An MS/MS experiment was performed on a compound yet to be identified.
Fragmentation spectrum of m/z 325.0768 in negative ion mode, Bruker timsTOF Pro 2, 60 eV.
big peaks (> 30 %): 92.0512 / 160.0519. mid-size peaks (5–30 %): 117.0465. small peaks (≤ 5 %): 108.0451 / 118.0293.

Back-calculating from [M-H]-, 325.0768 + 1.0073 yields a neutral mass of 326.0841 Da.
80 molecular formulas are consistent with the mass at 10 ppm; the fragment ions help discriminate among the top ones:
C14H8F2N8 +0.2 ppm, 100%
C16H14N4O2S +1.0 ppm, 100%
C9H14N10S2 -1.1 ppm, 100%
Both C16H14N4O2S and C14H8F2N8 account for the product ions equally. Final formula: C16H14N4O2S (+1.0 ppm, RDBE 12).
How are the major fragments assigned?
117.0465 C7H5N2-, loss of C9H8N2O2S
92.0512 C6H6N-, loss of C10H7N3O2S
Substructure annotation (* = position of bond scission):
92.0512 *c1ccc(C)nc1
The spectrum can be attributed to N-[3-(4-methoxyphenyl)-1,2,4-thiadiazol-5-yl]-6-methylpyridine-3-carboxamide, C16H14N4O2S, COc1ccc(-c2nsc(NC(=O)c3ccc(C)nc3)n2)cc1.
